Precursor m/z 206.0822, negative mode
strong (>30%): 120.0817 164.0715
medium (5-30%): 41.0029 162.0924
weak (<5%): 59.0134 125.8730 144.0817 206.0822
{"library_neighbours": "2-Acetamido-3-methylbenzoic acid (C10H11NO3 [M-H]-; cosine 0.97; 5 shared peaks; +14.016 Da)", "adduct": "[M-H]-", "candidate_formulas": "C11H13NO3 (-0.3 ppm), C9H15F2NS (+0.7 ppm), C6H14ClN5O (+3.8 ppm); 4 CHNOPSFCl formulas within 5 ppm", "formula": "C11H13NO3", "neutral_losses": "C2H2O (ketene) to 164.0715; CO2 (carbon dioxide) to 162.0924", "smiles": "CC(=O)Nc1c(C)cc(C)cc1C(=O)O", "name": "2-acetamido-3,5-dimethylbenzoic acid", "instrument": "Orbitrap ID-X", "collision_energy": "NCE 30"}
